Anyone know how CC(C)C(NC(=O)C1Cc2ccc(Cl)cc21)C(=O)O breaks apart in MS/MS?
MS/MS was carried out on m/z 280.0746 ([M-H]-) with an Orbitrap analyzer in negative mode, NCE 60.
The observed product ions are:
116.071,100
41.998,79
165.010,7
